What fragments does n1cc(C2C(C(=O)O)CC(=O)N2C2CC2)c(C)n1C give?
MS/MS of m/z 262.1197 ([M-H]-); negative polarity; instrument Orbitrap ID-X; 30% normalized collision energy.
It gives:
262.119 100
135.092 54
138.055 25
218.129 8
99.008 5
160.076 4
179.082 3
